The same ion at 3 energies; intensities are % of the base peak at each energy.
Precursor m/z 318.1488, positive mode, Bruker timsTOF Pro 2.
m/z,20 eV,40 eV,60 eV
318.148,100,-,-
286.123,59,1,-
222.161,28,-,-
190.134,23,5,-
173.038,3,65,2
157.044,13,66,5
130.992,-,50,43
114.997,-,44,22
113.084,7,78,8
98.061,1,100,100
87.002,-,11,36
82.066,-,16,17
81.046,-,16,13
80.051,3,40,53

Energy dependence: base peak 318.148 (C13H24N3O4S+) at low CE -> 98.061 (C5H8NO+) at high CE.
adduct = [M+H]+
formula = C13H23N3O4S
smiles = COCC1CC(OC)CN1S(=O)(=O)c1cn(C(C)C)cn1
name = 4-{[(2S,4S)-4-methoxy-2-(methoxymethyl)pyrrolidin-1-yl]sulfonyl}-1-(propan-2-yl)-1H-imidazole
